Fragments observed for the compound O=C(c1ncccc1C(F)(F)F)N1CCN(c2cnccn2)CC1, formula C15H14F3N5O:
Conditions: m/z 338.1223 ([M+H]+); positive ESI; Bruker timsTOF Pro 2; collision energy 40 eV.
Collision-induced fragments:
Major (over 30%): 146.0218
Moderate (5 to 30%): 122.0718 / 148.0873 / 173.0324 / 174.0165 / 217.0590
Minor (up to 5%): 144.0260 / 153.0262
